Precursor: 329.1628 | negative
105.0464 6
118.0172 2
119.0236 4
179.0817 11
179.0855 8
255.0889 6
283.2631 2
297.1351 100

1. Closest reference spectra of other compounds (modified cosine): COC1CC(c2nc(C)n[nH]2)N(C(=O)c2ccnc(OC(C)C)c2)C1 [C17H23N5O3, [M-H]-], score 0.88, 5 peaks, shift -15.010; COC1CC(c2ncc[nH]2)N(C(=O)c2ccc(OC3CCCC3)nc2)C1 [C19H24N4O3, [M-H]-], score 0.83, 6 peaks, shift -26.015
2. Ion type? [M-H]-
3. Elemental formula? C17H22N4O3
4. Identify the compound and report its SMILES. COC1CC(c2ncc[nH]2)N(C(=O)c2ccc(OC(C)C)nc2)C1
5. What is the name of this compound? 5-[(4R)-2-(1H-imidazol-2-yl)-4-methoxypyrrolidine-1-carbonyl]-2-(propan-2-yloxy)pyridine
6. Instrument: Bruker timsTOF Pro 2
7. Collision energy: 20 eV
8. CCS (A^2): 186.4
